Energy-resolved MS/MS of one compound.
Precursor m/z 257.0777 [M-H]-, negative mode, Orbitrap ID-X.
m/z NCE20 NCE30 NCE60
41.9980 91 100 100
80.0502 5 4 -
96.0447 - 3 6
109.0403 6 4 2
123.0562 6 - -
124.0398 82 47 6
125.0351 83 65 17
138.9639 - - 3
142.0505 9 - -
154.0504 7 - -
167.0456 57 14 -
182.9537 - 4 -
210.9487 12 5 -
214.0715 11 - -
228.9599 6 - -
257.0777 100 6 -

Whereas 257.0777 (C10H13N2O6-) is the most intense fragment under gentle conditions, 41.9980 (CNO-) prevails under harsh ones.
Key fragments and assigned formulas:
214.0715 C9H12NO5-; 167.0456 C7H7N2O3-; 125.0351 C5H5N2O2-; 124.0398 C6H6NO2-; 41.9980 CNO-
Formula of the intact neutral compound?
C10H14N2O6
Top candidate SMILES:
Cc1cn(C2OC(CO)C(O)C2O)c(=O)[nH]c1=O
Q: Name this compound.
5-Methyluridine
